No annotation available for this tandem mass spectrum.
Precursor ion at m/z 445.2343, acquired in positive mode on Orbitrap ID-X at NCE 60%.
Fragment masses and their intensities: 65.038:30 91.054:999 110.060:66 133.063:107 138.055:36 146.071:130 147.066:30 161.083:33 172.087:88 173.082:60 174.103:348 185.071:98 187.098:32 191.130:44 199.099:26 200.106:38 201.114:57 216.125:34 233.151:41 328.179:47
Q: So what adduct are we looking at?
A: [M+H]+
Q: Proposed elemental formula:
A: C25H28N6O2
Q: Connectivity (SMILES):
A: Cc1noc(C)c1CC(=O)N1CCCC2(C1)Nc1cccnc1N=C2NCc1ccccc1
